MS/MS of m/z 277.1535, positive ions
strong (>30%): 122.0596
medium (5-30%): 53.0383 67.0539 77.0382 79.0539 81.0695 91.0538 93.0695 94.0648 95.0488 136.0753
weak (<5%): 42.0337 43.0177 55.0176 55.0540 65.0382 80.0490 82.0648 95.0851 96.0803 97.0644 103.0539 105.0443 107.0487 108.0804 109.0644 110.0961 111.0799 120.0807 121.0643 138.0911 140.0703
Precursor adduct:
[M+H]+
Formula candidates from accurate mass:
C9H21N6O2P (-0.5 ppm), C10H21ClN6O (-1.1 ppm), C8H17FN8O2 (+1.4 ppm), C15H20N2O3 (-4.2 ppm), C13H19F3N2O (+4.6 ppm); 8 CHNOPSFCl formulas within 5 ppm
Anyone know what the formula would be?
C15H20N2O3
Main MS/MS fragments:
122.0596 C7H8NO+; 95.0488 C6H7O+; 93.0695 C7H9+; 91.0538 C7H7+; 67.0539 C5H7+
Canonical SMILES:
Cc1cc(C(=O)N2CCC3(CC2)CC3C(=O)O)c(C)[nH]1
Instrument:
Orbitrap ID-X
Energy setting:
60% (normalized)
